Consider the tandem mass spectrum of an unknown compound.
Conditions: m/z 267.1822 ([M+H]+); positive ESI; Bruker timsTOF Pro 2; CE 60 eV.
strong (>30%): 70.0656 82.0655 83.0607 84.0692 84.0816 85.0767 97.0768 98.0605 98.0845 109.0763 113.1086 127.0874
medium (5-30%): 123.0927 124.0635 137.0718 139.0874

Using [M+H]+, the arithmetic 267.1822 - 1.0073 gives 266.1749 Da for M.
Mass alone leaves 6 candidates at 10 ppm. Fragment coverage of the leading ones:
C10H23FN4O3 -1.9 ppm, 41%
C13H22N4O2 +2.4 ppm, 100%
C8H23ClN8 +5.6 ppm, 46%
Since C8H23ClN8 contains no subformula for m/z 127.0874, and C13H22N4O2 yields C6H11N2O+, the latter is preferred.
C13H22N4O2 explains the most fragment signal, so it is taken as the formula (+2.4 ppm, 5 rings plus double bonds).
Annotated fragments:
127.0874 C6H11N2O+, loss of C7H12N2O
98.0845 C5H10N2+, loss of C8H13N2O2
97.0768 C5H9N2+, loss of C8H14N2O2
85.0767 C4H9N2+, loss of C9H14N2O2
83.0607 C4H7N2+, loss of C9H16N2O2
Name: 1-(2-methylpiperazin-1-yl)-2-[(1,3,5-trimethyl-1H-pyrazol-4-yl)oxy]ethan-1-one; Formula: C13H22N4O2; SMILES: Cc1nn(C)c(C)c1OCC(=O)N1CCNCC1C
